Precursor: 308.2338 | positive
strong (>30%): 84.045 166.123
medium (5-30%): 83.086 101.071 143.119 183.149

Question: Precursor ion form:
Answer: [M+H]+
Question: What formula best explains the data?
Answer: C17H29N3O2
Question: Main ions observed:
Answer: 183.149 C10H19N2O+, 166.123 C10H16NO+, 143.119 C7H15N2O+, 101.071 C4H9N2O+, 84.045 C4H6NO+
Question: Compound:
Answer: 1-cyclohexyl-3-(1-cyclohexyl-5-oxopyrrolidin-3-yl)urea
Question: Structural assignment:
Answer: O=C(NC1CCCCC1)NC1CC(=O)N(C2CCCCC2)C1
Question: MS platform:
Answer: Bruker timsTOF Pro 2
Question: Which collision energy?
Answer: 40 eV
Question: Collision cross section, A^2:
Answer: 181.4
